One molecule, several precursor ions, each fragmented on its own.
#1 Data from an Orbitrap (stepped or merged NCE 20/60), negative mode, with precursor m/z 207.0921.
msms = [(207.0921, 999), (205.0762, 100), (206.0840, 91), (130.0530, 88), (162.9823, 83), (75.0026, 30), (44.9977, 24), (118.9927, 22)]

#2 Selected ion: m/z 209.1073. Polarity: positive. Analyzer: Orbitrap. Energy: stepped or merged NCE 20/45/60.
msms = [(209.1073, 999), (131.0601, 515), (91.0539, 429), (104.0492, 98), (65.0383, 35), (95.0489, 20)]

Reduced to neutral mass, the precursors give 208.0994 from 207.0921 as [M-H]-; 208.1000 from 209.1073 as [M+H]+.
Question: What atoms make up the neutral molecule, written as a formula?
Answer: C14H12N2
Question: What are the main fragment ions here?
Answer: from the [M-H]- precursor, 130.0530 C8H6N2-
Question: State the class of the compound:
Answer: Benzimidazoles
Question: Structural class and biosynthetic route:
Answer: Alkaloids / Anthranilic acid alkaloids
Question: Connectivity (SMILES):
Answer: c1ccc(Cc2nc3ccccc3[nH]2)cc1
Question: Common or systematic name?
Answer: Bendazol
Question: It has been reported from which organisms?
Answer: Illicium verum
